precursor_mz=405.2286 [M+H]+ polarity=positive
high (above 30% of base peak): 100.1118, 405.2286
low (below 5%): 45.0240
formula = C24H28N4O2
smiles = CCN(CC)CCn1c2ccccc2n2c(C(C)=O)c(-c3ccc(OC)cc3)nc12
name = 1-[9-[2-(diethylamino)ethyl]-2-(4-methoxyphenyl)-9H-imidazo[1,2-a]benzimidazol-3-yl]ethanone
instrument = Orbitrap ID-X
collision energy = NCE 20
